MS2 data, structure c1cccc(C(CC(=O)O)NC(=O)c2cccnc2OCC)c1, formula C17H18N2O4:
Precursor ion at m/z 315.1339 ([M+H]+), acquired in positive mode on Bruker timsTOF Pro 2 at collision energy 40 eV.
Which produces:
**TALL (over 30%)** 122.024	150.056
**MEDIUM (5 to 30%)** 79.055	94.029	107.050	131.050
**SHORT (up to 5%)** 103.054	124.037
Collision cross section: 169.7
